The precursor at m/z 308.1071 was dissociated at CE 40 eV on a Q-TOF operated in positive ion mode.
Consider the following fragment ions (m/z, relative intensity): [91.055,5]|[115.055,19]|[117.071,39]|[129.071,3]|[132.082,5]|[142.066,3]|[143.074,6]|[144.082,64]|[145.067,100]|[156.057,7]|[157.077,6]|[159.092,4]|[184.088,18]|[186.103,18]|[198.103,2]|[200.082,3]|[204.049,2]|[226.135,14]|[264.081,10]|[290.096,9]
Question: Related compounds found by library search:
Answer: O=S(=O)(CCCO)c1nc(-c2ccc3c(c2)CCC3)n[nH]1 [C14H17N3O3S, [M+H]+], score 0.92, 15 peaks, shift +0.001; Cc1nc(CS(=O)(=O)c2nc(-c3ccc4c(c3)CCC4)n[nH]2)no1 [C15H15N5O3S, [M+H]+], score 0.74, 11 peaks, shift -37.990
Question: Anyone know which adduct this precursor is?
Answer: [M+H]+
Question: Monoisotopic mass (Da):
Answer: 307.0991
Question: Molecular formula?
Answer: C14H17N3O3S
Question: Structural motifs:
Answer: sulfone; alcohol; benzene ring
Question: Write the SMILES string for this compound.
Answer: CC(O)CS(=O)(=O)c1nc(-c2ccc3c(c2)CCC3)n[nH]1
